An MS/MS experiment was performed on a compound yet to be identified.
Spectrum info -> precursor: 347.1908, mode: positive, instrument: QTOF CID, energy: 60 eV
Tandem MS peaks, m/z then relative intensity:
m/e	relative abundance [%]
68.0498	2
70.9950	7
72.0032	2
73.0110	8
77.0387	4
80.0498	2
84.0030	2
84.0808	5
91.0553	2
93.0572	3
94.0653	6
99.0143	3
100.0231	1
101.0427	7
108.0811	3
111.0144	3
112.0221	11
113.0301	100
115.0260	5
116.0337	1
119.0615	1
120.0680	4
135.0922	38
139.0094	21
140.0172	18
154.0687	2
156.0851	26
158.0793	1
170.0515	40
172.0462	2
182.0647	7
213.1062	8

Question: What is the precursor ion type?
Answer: [M+H]+
Question: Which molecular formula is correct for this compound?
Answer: C18H26N4OS
Question: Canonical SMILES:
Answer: Cc1nc(CC(C)C)sc1C(=O)N(C)C1CCCc2c1cnn2C
